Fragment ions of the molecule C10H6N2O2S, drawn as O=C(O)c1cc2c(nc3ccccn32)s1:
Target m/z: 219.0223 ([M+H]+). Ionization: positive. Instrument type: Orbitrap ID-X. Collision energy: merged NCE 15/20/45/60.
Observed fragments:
major (over 30%) | 219.0223 [C10H7N2O2S+]
moderate (5 to 30%) | 68.9792, 78.0337, 96.0443, 131.0603, 142.0525, 174.0247 [C9H6N2S+], 175.0325 [C9H7N2S+]
minor (up to 5%) | 51.0229, 70.9948, 143.0604, 173.0169 [C9H5N2S+]
